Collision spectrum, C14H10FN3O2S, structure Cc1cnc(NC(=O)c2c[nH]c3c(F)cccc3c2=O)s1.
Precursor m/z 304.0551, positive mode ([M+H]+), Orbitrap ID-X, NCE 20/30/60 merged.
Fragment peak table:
62.0182 8
73.0104 7
88.0215 3
115.0322 100 C4H7N2S+
134.0399 8 C8H5FN+
146.0399 7 C9H5FN+
162.0351 15 C9H5FNO+
190.0299 6 C10H5FNO2+
208.0407 45
304.0553 56 C14H11FN3O2S+
